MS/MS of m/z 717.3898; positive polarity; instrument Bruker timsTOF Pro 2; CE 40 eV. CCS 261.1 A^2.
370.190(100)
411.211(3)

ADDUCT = [2M+Na]+
FORMULA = C19H26FN3O2
FRAGMENTS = 370.190 C19H26FN3NaO2+
